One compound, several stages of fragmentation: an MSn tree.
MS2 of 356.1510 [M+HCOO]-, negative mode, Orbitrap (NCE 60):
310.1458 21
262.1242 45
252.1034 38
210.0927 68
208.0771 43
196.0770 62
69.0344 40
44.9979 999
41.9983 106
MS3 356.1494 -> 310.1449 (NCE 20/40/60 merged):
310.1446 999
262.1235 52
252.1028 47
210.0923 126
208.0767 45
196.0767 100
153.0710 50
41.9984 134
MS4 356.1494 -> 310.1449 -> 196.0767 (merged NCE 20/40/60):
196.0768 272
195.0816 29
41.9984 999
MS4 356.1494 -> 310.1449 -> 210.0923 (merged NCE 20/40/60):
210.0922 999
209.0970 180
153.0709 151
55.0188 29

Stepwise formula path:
C20H22NO5- -(CH2O2)-> C19H20NO3- -(C6H10O2)-> C13H10NO-
C20H22NO5- -(CH2O2)-> C19H20NO3- -(C5H8O2)-> C14H12NO-
- Which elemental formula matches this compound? C19H21NO3
- What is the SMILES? O=C(NCC1(O)CCOCC1)c1ccc(-c2ccccc2)cc1
